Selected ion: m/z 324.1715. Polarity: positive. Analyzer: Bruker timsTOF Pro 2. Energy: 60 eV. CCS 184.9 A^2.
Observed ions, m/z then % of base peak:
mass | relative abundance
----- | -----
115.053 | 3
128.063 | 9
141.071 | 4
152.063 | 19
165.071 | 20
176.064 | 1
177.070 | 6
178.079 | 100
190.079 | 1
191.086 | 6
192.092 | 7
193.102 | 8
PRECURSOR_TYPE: [M+H]+
exact_mass_neutral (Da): 323.1634
Peak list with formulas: 193.102 C15H13+; 191.086 C15H11+; 178.079 C14H10+; 177.070 C14H9+; 165.071 C13H9+; 152.063 C12H8+; 128.063 C10H8+
Which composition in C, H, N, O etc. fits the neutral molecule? C19H21N3O2
DBE: 11
Notes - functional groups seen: amide; urea; benzene ring
What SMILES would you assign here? CC(NC(N)=O)C(=O)N1CC=C(c2cccc3ccccc23)CC1
